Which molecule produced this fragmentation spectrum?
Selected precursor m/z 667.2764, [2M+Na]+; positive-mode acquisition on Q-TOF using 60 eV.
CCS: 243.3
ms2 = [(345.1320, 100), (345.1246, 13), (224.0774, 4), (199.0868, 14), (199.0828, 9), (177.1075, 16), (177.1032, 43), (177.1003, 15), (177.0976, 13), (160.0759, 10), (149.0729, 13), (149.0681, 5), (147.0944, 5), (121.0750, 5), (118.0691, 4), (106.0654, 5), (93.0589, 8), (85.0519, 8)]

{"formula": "C18H18N4O2", "smiles": "c1ccc(-c2nc(C3CN(Cc4ccccn4)CCO3)no2)cc1"}
